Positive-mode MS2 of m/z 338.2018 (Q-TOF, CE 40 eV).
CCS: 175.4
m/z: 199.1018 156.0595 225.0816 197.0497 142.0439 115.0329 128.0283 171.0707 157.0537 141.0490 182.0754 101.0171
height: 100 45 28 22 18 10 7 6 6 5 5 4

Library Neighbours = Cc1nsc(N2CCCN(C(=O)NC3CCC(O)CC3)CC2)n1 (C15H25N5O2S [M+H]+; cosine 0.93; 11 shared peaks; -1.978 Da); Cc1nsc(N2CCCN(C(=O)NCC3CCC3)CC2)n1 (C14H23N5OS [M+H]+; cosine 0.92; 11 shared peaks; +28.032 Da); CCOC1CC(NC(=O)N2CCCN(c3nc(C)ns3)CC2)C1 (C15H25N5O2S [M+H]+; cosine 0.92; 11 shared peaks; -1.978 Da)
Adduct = [M+H]+
Formula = C16H27N5OS
Fragments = 225.0816 C9H13N4OS+, 199.1018 C8H15N4S+, 156.0595 C6H10N3S+
Rdbe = 6
Smiles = Cc1nsc(N2CCCN(C(=O)NCC3(C)CCCC3)CC2)n1
